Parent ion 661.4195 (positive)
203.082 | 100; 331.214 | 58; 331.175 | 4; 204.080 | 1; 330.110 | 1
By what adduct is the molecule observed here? [2M+H]+
Formula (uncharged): C18H26N4O2
Q: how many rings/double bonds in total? 8
What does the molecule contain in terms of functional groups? amide, lactam, tertiary amine, aniline nitrogen, benzene ring, piperazine
Compound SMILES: CCCN1CCN(C(=O)c2ccc3c(c2)NC(=O)CCN3C)CC1
Identify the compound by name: 5-methyl-8-(4-propylpiperazine-1-carbonyl)-2,3,4,5-tetrahydro-1H-1,5-benzodiazepin-2-one
Which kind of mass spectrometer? Bruker timsTOF Pro 2
Which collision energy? 40 eV
CCS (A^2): 251.9
